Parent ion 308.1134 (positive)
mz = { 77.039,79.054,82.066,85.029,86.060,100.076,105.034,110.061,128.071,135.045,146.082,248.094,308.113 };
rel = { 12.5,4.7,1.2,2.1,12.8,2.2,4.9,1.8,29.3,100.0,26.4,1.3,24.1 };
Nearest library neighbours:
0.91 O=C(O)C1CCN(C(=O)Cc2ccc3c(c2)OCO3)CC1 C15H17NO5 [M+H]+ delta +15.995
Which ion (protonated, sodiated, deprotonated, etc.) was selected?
[M+H]+
Candidate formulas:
C15H17NO6 (+1.7 ppm), C8H14F5N5O2 (-2.1 ppm), C13H19F2NO3S (+2.5 ppm), C9H18N5O5P (+5.1 ppm), C14H12F3N5 (+5.4 ppm); 37 CHNOPSFCl formulas within 10 ppm
Predicted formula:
C15H17NO6
Which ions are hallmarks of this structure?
135.045 = methylenedioxybenzyl or methoxybenzoyl; 100.076 = methylene-morpholinium; 77.039 = phenyl
Structure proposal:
O=C(O)CC1CN(C(=O)Cc2ccc3c(c2)OCO3)CCO1
Which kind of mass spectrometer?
Bruker timsTOF Pro 2
Which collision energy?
stepped 20/40/60 eV
Collision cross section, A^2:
169.9
